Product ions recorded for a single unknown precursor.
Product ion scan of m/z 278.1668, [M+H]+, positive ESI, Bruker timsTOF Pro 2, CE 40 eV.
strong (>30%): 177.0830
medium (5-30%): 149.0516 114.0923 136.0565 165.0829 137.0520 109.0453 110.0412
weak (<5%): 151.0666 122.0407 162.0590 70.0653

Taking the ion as [M+H]+, the neutral mass is 278.1668 - 1.0073 = 277.1595 Da.
Searched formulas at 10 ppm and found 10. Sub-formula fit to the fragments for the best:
C15H20FN3O +1.7 ppm, 97%
C12H21F2N3O2 -2.4 ppm, 14%
C8H17F2N9 +7.3 ppm, 59%
C10H23N5O2S +8.2 ppm, 88%
In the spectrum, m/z 109.0453 is attributed to C7H6F+ from C15H20FN3O, which C10H23N5O2S cannot reproduce.
Most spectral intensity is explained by C15H20FN3O; it sits at +1.7 ppm with RDBE 7.
Explained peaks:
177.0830 C10H10FN2+, loss of C5H11NO
165.0829 C9H10FN2+, loss of C6H11NO
151.0666 C8H8FN2+, loss of C7H13NO
149.0516 C8H6FN2+, loss of C7H15NO
137.0520 C7H6FN2+, loss of C8H15NO
114.0923 C6H12NO+, loss of C9H9FN2
109.0453 C7H6F+, loss of C8H15N3O; fluorobenzyl
Possible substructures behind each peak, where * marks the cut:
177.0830 *Cc1nc2cc(F)ccc2n1CC
165.0829 *c1nc2cc(F)ccc2n1CC
137.0520 *c1nc2cc(F)ccc2n1*
114.0923 *CN(CCO)C1CC1
Assigned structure CCn1c(CN(CCO)C2CC2)nc2cc(F)ccc21; molecular formula C15H20FN3O.
